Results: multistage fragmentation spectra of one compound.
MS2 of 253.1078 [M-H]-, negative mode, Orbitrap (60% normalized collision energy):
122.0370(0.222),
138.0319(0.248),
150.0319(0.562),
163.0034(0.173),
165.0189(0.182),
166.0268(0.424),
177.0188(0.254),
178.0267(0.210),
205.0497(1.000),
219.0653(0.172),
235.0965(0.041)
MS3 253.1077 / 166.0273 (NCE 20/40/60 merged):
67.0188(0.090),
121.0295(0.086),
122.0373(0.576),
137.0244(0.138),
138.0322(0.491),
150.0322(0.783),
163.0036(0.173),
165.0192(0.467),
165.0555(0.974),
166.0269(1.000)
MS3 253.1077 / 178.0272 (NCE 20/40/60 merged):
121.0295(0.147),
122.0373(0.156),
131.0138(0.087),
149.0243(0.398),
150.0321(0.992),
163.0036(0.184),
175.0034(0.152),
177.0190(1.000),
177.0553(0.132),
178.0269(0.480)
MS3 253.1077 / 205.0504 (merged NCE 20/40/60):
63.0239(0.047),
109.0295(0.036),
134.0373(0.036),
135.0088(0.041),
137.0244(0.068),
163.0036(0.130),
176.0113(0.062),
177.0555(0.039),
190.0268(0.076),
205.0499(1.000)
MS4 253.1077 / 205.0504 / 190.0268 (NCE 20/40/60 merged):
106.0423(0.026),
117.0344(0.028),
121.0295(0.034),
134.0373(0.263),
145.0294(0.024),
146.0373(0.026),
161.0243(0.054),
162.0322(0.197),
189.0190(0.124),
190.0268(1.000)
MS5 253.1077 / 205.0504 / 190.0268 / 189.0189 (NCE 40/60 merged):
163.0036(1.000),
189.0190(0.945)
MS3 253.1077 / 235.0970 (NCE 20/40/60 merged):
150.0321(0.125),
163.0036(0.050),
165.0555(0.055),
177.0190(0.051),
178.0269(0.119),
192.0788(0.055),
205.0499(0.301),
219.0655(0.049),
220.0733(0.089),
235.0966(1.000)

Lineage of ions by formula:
C13H17O5-, minus C5H11O gives C8H6O4-
C13H17O5-, minus C4H11O gives C9H6O4-
C13H17O5-, minus C2H8O gives C11H9O4-, minus CH3 gives C10H6O4-, minus H gives C10H5O4-
C13H17O5-, minus H2O gives C13H15O4-
Chemical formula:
C13H18O5
Compound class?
Carbonyl compounds
Q: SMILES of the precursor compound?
CCCC(=O)c1c(OC)cc(O)c(CCO)c1O
Identify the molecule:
Phomalone
Known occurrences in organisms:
Leptosphaeria etheridgei
